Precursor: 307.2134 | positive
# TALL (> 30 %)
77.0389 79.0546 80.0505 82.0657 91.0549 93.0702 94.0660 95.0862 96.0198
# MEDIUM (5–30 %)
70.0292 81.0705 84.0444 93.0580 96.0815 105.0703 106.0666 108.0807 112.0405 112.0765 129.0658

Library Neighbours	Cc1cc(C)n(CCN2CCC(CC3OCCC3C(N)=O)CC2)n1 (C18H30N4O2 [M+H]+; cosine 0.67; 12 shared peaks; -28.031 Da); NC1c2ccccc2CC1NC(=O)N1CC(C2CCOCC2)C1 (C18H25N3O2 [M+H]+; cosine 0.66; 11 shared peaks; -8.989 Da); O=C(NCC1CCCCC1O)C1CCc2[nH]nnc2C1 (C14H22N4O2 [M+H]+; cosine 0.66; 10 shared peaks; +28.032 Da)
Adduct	[M+H]+
Formula	C16H26N4O2
Smiles	c1(C(=O)N(CCO)CC2CCCCC2)cn(CC2CC2)nn1
Name	N-(cyclohexylmethyl)-1-(cyclopropylmethyl)-N-(2-hydroxyethyl)-1H-1,2,3-triazole-4-carboxamide
Instrument	Bruker timsTOF Pro 2
Collision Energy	60 eV
Ccs	180.3
